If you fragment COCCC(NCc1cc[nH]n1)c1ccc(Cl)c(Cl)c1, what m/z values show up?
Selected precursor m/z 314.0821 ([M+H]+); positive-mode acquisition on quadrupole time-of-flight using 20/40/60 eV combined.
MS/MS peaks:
peak(81.045, 100) "C4H5N2+" | peak(96.056, 4) "C4H6N3+" | peak(98.072, 60) "C4H8N3+" | peak(110.072, 3) "C5H8N3+" |
peak(123.000, 5) "C7H4Cl+" | peak(158.977, 86) "C7H5Cl2+" | peak(172.992, 38) "C8H7Cl2+" | peak(184.992, 17) "C9H7Cl2+" |
peak(187.008, 26) "C9H9Cl2+" | peak(199.008, 4) "C10H9Cl2+" | peak(217.019, 6) "C10H11Cl2O+" | peak(265.030, 5) "C13H11Cl2N2+" |
peak(297.057, 3) "C14H15Cl2N2O+" | peak(314.083, 26) "C14H18Cl2N3O+"
